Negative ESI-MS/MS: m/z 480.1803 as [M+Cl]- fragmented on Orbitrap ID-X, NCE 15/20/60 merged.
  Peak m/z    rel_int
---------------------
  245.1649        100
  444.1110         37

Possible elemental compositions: C25H27N5O3 (-1.1 ppm), C20H36ClN5S2 (+1.9 ppm), C23H26F3N5O (+4.4 ppm); 62 CHNOPSFCl formulas within 5 ppm. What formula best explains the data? C25H27N5O3. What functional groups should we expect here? amide; benzene ring; pyrazole; pyrimidine. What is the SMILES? CCOc1ccc(CC(=O)NCCn2ncc3c(=O)n(Cc4ccccc4C)cnc32)cc1.
